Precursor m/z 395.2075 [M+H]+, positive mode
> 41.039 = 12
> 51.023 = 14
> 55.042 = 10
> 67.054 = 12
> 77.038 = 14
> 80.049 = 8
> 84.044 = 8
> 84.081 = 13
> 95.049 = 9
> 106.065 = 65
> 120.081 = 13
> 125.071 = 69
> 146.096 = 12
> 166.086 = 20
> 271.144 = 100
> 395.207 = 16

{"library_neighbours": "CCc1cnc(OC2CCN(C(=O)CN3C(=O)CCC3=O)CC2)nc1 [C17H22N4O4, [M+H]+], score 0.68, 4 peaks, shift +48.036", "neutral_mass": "394.2005", "candidate_formulas": "C22H26N4O3 (-0.7 ppm), C17H35ClN4S2 (+2.7 ppm), C22H29ClF2N2 (+3.8 ppm), C15H31FN6OS2 (+4.4 ppm); 37 CHNOPSFCl formulas within 5 ppm", "formula": "C22H26N4O3", "diagnostic_ions": "84.081 = tetrahydropyridinium (piperidine type); 77.038 = phenyl", "smiles": "CCc1cnc(OC2CCN(C(=O)C3CC(=O)N(c4ccccc4)C3)CC2)nc1", "instrument": "Orbitrap ID-X, MSn scans merged into one pseudo-MS2", "collision_energy": "merged NCE 20/30/40/60"}
